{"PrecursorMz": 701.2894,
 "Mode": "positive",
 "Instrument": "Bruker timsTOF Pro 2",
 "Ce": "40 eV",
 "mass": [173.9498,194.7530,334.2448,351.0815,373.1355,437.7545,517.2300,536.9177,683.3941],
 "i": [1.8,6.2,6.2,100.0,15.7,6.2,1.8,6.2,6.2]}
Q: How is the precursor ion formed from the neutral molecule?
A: [2M+H]+
Q: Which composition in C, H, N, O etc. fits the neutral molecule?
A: C16H22N4O3S
Q: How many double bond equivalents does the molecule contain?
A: 8
